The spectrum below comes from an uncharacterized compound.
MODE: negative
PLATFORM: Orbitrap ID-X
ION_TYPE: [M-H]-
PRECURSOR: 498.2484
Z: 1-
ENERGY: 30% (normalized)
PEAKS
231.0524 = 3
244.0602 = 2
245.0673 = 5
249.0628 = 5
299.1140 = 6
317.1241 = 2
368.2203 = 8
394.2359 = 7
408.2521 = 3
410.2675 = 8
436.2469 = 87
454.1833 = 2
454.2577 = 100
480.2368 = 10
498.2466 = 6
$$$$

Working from [M-H]-: M = 498.2484 + 1.0073 = 499.2557 Da.
For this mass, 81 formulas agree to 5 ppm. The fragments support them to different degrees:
C20H40F2N5O3PS -0.2 ppm, 100%
C22H38N5O6P -0.6 ppm, 98%
C20H41N3O9S -1.4 ppm, 97%
C26H39F2NO4S -2.2 ppm, 98%
C28H37NO7 -2.7 ppm, 100%
Tied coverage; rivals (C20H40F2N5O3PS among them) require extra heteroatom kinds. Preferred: C28H37NO7, -2.7 ppm, RDBE 11.
Formulas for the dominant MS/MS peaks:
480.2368 C28H34NO6-, loss of water (H2O)
454.2577 C27H36NO5-, loss of carbon dioxide (CO2)
436.2469 C27H34NO4-, loss of CH2O3
410.2675 C26H36NO3-, loss of C2O4
249.0628 C12H11NO5-, loss of C16H25O2
Cleaved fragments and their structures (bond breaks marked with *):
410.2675 *CCC(*)N1Cc2c(cc(O)c(CC=C(C)CCC=C(C)CCC=C(C)C)c2O)C1=O
Structure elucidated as c12c(cc(O)c(CC=C(C)CCC=C(C)CCC=C(C)C)c1O)C(=O)N(C(CCC(=O)O)C(=O)O)C2; its formula is C28H37NO7.
